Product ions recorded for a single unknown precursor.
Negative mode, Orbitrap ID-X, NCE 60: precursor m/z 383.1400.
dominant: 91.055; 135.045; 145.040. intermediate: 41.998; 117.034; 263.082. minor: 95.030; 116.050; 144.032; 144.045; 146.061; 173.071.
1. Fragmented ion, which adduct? [M-H]-
2. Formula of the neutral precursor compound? C21H21FN2O4
3. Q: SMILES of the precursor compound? c1cccc(C(=O)N2CCC(NC(=O)Cc3cccc(C(=O)O)c3)CC2)c1F
